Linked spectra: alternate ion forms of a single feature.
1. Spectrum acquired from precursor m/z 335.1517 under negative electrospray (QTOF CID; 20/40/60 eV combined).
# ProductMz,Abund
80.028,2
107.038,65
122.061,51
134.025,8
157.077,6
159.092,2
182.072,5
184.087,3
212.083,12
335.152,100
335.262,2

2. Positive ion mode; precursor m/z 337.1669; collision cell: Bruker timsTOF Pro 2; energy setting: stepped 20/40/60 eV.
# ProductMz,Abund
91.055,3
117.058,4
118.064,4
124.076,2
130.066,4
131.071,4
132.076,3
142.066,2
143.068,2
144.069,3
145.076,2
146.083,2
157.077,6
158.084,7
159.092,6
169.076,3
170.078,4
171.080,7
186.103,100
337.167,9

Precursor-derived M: 336.1590 from 335.1517 as [M-H]-; 336.1596 from 337.1669 as [M+H]+.
{"formula": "C19H20N4O2", "fragments": "from the [M-H]- precursor, 212.083 C12H10N3O-, 182.072 C11H8N3-, 157.077 C10H9N2-, 134.025 C7H4NO2-, 122.061 C7H8NO-", "smiles": "COc1cccc(NC(=O)CNc2cc(-n3cccn3)ccc2C)c1"}
